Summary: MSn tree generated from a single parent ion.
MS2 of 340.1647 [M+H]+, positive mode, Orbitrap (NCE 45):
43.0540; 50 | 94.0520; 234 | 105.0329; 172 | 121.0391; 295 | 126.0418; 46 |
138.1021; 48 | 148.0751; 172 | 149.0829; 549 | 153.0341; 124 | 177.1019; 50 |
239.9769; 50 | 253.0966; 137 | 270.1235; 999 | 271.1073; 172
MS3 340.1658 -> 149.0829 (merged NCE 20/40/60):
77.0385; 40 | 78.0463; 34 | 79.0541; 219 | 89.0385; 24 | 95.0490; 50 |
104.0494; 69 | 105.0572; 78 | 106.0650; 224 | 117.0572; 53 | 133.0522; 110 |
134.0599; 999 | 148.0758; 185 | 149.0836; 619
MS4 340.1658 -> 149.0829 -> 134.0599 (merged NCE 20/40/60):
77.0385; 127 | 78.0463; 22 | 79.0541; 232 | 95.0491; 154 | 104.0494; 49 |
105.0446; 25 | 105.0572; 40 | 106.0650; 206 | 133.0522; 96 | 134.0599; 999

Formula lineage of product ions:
C19H22N3O3+ -(C10H11N2O2)-> C9H11NO+ -(CH3)-> C8H8NO+
Formula: C19H21N3O3
Smiles: COc1ccc2c(c1)CCN2C(=O)c1ccnc(NC(=O)C(C)C)c1
